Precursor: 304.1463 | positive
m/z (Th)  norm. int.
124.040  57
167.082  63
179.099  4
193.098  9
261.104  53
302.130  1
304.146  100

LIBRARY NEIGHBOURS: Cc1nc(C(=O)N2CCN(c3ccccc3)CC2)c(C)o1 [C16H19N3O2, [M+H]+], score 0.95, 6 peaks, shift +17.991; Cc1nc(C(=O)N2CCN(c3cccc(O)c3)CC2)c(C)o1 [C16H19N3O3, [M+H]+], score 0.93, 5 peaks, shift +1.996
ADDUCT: [M+H]+
CANDIDATE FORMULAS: C18H22ClNO (+0.1 ppm), C8H20ClF2N7O (+1.4 ppm), C16H18FN3O2 (+2.4 ppm); 27 CHNOPSFCl formulas within 10 ppm
FORMULA: C16H18FN3O2
NAME: 1-(2,5-dimethyl-1,3-oxazole-4-carbonyl)-4-(4-fluorophenyl)piperazine
SMILES: Cc1nc(C(=O)N2CCN(c3ccc(F)cc3)CC2)c(C)o1
INSTRUMENT: Bruker timsTOF Pro 2
COLLISION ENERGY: 20 eV
CCS: 174.3
